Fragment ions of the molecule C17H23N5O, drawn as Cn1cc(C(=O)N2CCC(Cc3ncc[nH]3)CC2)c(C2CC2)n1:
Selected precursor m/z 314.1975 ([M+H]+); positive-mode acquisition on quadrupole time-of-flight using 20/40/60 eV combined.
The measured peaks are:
x=149.072 | int=100; x=121.077 | int=43; x=314.198 | int=33; x=94.066 | int=12; x=192.114 | int=10; x=80.050 | int=9; x=106.053 | int=3; x=105.046 | int=3; x=108.045 | int=3
